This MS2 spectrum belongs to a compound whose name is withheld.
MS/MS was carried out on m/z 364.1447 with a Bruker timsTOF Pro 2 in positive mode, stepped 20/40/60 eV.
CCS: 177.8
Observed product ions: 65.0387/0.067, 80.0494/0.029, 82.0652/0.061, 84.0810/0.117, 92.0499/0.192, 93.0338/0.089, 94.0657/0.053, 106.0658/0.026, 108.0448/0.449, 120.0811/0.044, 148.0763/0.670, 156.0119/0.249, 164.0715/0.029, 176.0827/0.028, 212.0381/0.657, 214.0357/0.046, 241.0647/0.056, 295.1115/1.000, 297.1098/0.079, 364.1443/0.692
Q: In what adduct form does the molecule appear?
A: [M+H]+
Q: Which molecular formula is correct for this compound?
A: C16H21N5O3S
Q: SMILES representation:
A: CCC(=O)Nc1ccc(S(=O)(=O)N2CCCC(n3cncn3)C2)cc1
